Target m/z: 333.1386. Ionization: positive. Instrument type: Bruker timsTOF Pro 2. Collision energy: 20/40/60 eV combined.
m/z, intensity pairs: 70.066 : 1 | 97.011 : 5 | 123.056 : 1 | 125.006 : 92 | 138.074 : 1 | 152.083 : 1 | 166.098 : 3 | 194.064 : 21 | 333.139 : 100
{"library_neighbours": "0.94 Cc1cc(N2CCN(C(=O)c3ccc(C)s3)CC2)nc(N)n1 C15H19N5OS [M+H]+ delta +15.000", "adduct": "[M+H]+", "formula": "C16H20N4O2S", "smiles": "COc1nc(C)cc(N2CCN(C(=O)c3ccc(C)s3)CC2)n1"}
